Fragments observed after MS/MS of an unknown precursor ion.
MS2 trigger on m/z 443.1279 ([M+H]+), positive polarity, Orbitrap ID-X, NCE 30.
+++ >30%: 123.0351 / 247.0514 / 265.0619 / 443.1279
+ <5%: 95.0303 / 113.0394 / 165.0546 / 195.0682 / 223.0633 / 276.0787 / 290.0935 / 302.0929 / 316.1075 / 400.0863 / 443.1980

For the [M+H]+ case the neutral comes to 443.1279 - 1.0073 = 442.1206 Da.
Q: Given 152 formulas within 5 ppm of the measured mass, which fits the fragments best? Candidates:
C22H20ClFN4O3 -0.4 ppm, 100%
C20H16F2N6O4 +1.2 ppm, 100%
C17H17F3N6O5 -1.4 ppm, 100%
Fragment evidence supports C22H20ClFN4O3 and C20H16F2N6O4 equally; accepted formula C22H20ClFN4O3 at -0.4 ppm with RDBE 14.
Sub-formulas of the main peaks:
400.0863 C20H16ClFN3O3+, loss of C2H5N
247.0514 C12H8FN2O3+, loss of C10H13ClN2
223.0633 C11H12ClN2O+, loss of C11H9FN2O2
195.0682 C10H12ClN2+, loss of C12H9FN2O3
Pieces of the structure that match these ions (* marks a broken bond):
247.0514 *C(=O)c1nn(-c2ccc(F)cc2)c(=O)cc1OC
223.0633 *C(=O)N1CCN(c2cccc(Cl)c2)CC1
195.0682 *N1CCN(c2cccc(Cl)c2)CC1
These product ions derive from COc1cc(=O)n(-c2ccc(F)cc2)nc1C(=O)N1CCN(c2cccc(Cl)c2)CC1, molecular formula C22H20ClFN4O3.
